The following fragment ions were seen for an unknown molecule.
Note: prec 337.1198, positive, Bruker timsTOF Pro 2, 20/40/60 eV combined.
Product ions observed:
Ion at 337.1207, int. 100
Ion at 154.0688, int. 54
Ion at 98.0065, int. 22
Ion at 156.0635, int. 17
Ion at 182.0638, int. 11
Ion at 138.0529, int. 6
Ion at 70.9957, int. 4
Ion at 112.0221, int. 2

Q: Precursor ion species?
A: [M+H]+
Q: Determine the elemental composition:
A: C14H19F3N2O2S
Q: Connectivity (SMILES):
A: C1CN(C(=O)Cc2csc(C(C)(C)C)n2)CC1(O)C(F)(F)F
